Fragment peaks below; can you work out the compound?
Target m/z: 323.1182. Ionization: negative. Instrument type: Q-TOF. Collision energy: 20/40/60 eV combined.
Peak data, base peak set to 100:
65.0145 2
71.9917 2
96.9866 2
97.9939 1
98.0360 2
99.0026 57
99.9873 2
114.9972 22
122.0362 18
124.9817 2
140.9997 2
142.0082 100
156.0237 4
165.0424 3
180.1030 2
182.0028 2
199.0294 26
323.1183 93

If [M-H]- is correct, the neutral compound is 323.1182 + 1.0073 = 324.1255 Da.
Formula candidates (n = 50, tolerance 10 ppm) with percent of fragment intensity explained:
C14H20N4O3S -0.4 ppm, 100%
C12H22FN2O5P +1.4 ppm, 99%
C9H21ClN8OS +2.2 ppm, 100%
C10H16N10OS +7.9 ppm, 100%
NOTE: C14H20N4O3S and C10H16N10OS tie on coverage -> reporting C14H20N4O3S (-0.4 ppm, RDBE 7)
Fragment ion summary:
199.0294 C6H7N4O2S-, loss of C8H12O
156.0237 C5H6N3OS-, loss of C9H13NO2
142.0082 C4H4N3OS-, loss of C10H15NO2
99.0026 C3H3N2S-, loss of C11H16N2O3
Structural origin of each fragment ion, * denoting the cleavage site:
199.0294 *NCC(=O)Nc1ncc(C(N)=O)s1
156.0237 *NCC(=O)Nc1ncc(*)s1
142.0082 *Nc1ncc(C(N)=O)s1
99.0026 *Nc1ncc(*)s1
Identified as 2-[2-(3-cyclopentylpropanamido)acetamido]-1,3-thiazole-5-carboxamide (C14H20N4O3S); SMILES: NC(=O)c1cnc(NC(=O)CNC(=O)CCC2CCCC2)s1
